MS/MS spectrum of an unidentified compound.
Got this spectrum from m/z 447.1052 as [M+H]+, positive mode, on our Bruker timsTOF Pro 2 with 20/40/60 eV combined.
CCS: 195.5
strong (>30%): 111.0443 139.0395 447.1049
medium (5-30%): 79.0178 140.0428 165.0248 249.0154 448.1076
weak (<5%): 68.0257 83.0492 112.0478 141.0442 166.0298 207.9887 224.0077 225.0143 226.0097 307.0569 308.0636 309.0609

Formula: C21H22N2O5S2
Rdbe: 12
Groups: ester, methoxy, thioether, furan, thiophene, pyrimidine
Smiles: COC(=O)c1ccc(CSc2nc3sc4c(c3c(=O)n2CC2CCCO2)CCC4)o1
